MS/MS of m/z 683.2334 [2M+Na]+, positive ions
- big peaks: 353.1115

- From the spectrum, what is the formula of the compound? C17H18N2O5
- Which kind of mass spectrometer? Bruker timsTOF Pro 2
- Which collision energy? 20 eV
- Collision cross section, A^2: 244.3
